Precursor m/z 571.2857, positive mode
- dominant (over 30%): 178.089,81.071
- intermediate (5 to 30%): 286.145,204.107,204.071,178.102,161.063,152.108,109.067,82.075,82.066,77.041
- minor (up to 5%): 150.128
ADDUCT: [2M+H]+
NEUTRAL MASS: 285.1399
FORMULA: C14H23NO3S
SMILES: CS(=O)(=O)CC1CCN(C(=O)C2CC2C2CC2)CC1
INSTRUMENT: Bruker timsTOF Pro 2
COLLISION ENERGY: 60 eV
CCS: 229.0
